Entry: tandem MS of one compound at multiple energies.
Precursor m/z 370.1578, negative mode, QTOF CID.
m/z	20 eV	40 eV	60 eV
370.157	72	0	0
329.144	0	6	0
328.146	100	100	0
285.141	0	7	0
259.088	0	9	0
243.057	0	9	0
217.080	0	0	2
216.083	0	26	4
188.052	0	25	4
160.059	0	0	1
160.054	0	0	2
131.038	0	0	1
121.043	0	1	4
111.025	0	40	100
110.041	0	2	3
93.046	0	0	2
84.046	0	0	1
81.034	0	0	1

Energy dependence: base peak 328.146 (C18H19FN3O2-) at low CE -> 111.025 (C6H4FO-) at high CE.
ADDUCT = [M-H]-
FRAGMENTS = 328.146 C18H19FN3O2-; 188.052 C11H7FNO-; 111.025 C6H4FO-
FORMULA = C20H22FN3O3
SMILES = CC(=O)N1CCCC(C(=O)NCc2ccc(Oc3cccc(F)c3)nc2)C1
